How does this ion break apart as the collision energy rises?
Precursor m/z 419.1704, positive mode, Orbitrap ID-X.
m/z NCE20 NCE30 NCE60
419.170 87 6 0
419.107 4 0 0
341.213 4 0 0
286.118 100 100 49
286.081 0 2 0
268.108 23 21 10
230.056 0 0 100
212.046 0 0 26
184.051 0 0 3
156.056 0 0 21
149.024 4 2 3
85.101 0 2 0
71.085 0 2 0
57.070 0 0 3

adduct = [M+H]+
formula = C23H22N4O4
smiles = CC(C)Cn1c(=O)c2cc(C(=O)Nc3ccc4c(c3)OCCO4)nn2c2ccccc21
name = N-(2,3-DIHYDRO-1,4-BENZODIOXIN-6-YL)-5-(2-METHYLPROPYL)-4-OXO-4H,5H-PYRAZOLO[1,5-A]QUINOXALINE-2-CARBOXAMIDE
